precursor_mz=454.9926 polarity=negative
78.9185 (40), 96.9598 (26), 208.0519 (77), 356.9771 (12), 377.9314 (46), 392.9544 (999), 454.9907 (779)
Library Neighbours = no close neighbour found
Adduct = [M-H]-
Formula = C17H15BrClFN4O3
Fragments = 392.9544 C15H8BrClFN4O-; 78.9185 Br-
Class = Organoheterocyclic compounds > Benzimidazoles
Smiles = Cn1cnc2c(F)c(Nc3ccc(Br)cc3Cl)c(C(=O)NOCCO)cc21
Name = Selumetinib
Instrument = Orbitrap ID-X
Collision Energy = NCE 20%
